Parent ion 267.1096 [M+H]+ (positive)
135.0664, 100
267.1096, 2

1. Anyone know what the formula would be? C11H14N4O4
2. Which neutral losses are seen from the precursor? C5H8O4 (an anhydropentose) to 135.0664
3. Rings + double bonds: 7
4. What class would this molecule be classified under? Imidazole4,5-cpyridine ribonucleosides and ribonucleotides
5. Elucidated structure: Nc1nccc2c1ncn2C1OC(CO)C(O)C1O
6. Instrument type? Orbitrap ID-X
7. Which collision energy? NCE 30
